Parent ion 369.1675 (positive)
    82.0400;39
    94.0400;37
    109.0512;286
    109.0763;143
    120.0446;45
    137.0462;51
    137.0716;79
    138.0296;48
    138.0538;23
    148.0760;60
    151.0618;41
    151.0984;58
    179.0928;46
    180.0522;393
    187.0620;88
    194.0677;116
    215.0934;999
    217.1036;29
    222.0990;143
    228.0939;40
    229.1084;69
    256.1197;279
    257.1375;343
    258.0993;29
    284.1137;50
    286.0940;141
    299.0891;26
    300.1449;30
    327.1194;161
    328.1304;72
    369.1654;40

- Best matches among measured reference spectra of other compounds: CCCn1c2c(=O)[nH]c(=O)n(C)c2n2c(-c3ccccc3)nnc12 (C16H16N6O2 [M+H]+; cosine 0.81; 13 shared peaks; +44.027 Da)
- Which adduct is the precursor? [M+H]+
- Which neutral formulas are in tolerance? C15H29O8P (+0.6 ppm), C18H20N6O3 (+1.5 ppm), C23H22F2O2 (+3.9 ppm), C20H26F2O2S (-5.3 ppm), C20H29ClO2S (+6.9 ppm); 77 CHNOPSFCl formulas within 10 ppm
- Deduce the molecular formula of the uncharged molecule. C18H20N6O3
- Which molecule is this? 3-(4-ethoxyphenyl)-5-methyl-9-propyl-5H,6H,7H,8H,9H-[1,2,4]triazolo[3,4-h]purine-6,8-dione
- Putative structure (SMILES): CCCn1c2c(=O)[nH]c(=O)n(C)c2n2c(-c3ccc(OCC)cc3)nnc12
- Instrument: Bruker timsTOF Pro 2
- Energy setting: 40 eV
- CCS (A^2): 190.3
